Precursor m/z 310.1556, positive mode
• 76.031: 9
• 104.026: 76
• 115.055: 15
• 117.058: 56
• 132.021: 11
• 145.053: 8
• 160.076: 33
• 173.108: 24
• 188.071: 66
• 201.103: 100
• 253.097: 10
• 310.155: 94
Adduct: [M+H]+
Formula: C18H19N3O2
Smiles: Cc1ccc(N(C)C(=O)c2ccc(C(=O)NC3CC3)cc2)nc1
Name: N4-cyclopropyl-N1-methyl-N1-(5-methylpyridin-2-yl)benzene-1,4-dicarboxamide
Instrument: Bruker timsTOF Pro 2
Collision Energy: stepped 20/40/60 eV
Ccs: 182.4
